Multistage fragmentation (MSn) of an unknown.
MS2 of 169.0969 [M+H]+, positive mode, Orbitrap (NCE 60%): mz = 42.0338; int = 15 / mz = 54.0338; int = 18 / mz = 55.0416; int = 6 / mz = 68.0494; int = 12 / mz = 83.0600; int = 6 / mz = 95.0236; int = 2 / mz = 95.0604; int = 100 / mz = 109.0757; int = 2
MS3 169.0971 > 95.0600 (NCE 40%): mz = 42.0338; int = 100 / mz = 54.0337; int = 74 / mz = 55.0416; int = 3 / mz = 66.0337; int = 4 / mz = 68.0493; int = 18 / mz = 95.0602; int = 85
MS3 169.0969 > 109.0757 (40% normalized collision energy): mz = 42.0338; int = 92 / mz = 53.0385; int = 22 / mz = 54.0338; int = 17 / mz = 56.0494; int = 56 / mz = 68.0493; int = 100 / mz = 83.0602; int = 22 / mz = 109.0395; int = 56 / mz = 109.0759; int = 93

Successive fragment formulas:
C8H13N2O2+ -(C3H6O2)-> C5H7N2+
C8H13N2O2+ -(C2H4O2)-> C6H9N2+
formula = C8H12N2O2
smiles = O=C(O)C(C)Cc1cnn(C)c1
